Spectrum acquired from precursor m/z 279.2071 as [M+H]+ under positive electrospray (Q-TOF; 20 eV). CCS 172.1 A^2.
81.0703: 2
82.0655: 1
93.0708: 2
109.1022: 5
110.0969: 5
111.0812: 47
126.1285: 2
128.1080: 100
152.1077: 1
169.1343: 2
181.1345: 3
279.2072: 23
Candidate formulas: C9H26N8S (-1.0 ppm), C16H26N2O2 (+1.4 ppm), C11H27ClN6 (+4.5 ppm), C14H31O3P (-4.5 ppm), C15H31ClO2 (-5.2 ppm); 7 CHNOPSFCl formulas within 10 ppm
MolecularFormula: C16H26N2O2
What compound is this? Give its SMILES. O=C(NC1CCC2(CC1)CC2)NC1CC12CCOCC2
